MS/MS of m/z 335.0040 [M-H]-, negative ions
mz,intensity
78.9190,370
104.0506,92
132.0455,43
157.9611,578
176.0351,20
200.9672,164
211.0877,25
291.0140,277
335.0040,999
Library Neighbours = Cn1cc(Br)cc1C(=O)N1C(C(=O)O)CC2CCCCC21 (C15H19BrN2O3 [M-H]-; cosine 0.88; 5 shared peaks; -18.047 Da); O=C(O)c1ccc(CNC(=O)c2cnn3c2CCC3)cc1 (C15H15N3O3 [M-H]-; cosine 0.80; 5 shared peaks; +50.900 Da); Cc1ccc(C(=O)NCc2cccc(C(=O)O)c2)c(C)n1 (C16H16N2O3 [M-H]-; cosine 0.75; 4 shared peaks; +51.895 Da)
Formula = C14H13BrN2O3
Fragments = 291.0140 C13H12BrN2O-, 157.9611 C5H5BrN-, 78.9190 Br-
Groups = carboxylic acid, amide, benzene ring, aryl bromide
Smiles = N(Cc1cccc(C(=O)O)c1)C(=O)c1cc(Br)cn1C
Instrument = Bruker timsTOF Pro 2
Collision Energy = 20/40/60 eV combined
Ccs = 177.8
